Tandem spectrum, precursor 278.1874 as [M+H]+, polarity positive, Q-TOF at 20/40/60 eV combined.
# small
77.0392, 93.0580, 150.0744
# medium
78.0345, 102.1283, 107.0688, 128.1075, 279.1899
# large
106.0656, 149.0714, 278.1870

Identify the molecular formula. C15H23N3O2
Enter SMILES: CCCCN(CC)C(=O)C(=O)NCCc1ccccn1
